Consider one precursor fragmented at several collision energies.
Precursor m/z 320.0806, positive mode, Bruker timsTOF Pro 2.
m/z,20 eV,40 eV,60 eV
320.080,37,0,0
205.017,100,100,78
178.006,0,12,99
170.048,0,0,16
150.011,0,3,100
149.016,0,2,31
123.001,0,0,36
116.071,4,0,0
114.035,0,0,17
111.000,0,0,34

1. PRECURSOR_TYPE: [M+H]+
2. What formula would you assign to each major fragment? 205.017 C10H6ClN2O+; 111.000 C6H4Cl+
3. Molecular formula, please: C15H14ClN3O3
4. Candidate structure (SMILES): O=C(O)C1CCN(C(=O)c2c[nH]nc2-c2ccccc2Cl)C1
